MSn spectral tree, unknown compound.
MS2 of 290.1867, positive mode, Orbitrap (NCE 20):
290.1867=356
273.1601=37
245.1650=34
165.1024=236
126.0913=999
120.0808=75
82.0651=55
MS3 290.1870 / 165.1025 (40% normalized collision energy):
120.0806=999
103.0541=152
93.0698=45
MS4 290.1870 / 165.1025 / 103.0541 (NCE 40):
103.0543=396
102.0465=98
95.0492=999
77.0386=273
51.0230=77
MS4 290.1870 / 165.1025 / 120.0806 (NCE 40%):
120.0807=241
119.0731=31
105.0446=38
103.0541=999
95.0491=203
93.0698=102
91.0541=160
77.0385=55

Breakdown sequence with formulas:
C16H24N3O2+, minus C7H11NO gives C9H13N2O+, minus CH6N2O gives C8H7+
C16H24N3O2+, minus C7H11NO gives C9H13N2O+, minus CH3NO gives C8H10N+
Q: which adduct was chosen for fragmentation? [M+H]+. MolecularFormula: C16H23N3O2. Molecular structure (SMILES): NC(=O)C(Cc1ccccc1)NC(=O)CCC1CCNC1.
